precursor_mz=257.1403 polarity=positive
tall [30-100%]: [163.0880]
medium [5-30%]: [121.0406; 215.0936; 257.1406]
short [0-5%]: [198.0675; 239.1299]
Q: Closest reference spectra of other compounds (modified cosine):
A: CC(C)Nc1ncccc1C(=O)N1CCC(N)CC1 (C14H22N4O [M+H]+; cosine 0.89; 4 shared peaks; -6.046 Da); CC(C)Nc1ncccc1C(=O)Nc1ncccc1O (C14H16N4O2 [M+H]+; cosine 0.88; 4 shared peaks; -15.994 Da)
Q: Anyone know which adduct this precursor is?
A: [M+H]+
Q: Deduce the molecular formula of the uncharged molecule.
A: C14H16N4O
Q: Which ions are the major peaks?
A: 239.1299 C14H15N4+; 215.0936 C11H11N4O+; 163.0880 C9H11N2O+; 121.0406 C6H5N2O+
Q: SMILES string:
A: CC(C)Nc1ccc(C(=O)Nc2ccccn2)cn1
Q: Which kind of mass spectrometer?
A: Bruker timsTOF Pro 2
Q: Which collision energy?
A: 20 eV
Q: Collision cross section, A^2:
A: 163.9
